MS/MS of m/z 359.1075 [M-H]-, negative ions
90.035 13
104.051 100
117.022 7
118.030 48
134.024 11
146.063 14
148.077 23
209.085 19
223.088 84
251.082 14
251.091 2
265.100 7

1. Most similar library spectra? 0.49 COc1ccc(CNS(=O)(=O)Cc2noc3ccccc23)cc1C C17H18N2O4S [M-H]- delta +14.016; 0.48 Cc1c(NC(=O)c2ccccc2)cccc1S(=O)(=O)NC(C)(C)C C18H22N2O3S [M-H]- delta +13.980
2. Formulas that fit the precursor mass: C18H20N2O4S (+1.1 ppm), C16H22FO6P (+2.7 ppm), C18H23ClF2OS (+6.0 ppm); 106 CHNOPSFCl formulas within 10 ppm
3. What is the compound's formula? C18H20N2O4S
4. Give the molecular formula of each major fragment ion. 223.088 C14H11N2O-; 118.030 C7H4NO-; 104.051 C7H6N-
5. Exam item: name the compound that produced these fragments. 4-(acetamidomethyl)-N-[4-(ethanesulfonyl)phenyl]benzamide
6. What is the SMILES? CCS(=O)(=O)c1ccc(NC(=O)c2ccc(CNC(C)=O)cc2)cc1
7. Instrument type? Bruker timsTOF Pro 2
8. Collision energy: 60 eV
9. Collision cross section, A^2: 198.0
